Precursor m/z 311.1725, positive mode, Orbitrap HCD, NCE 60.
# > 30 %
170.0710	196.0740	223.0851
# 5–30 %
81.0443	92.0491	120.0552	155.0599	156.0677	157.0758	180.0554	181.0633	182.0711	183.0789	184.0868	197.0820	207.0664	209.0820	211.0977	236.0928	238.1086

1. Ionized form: [M+H]+
2. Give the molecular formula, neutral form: C15H18N8
3. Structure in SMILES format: CNc1ncc(-c2nnnn2-c2ccccc2)c(CN(C)C)n1
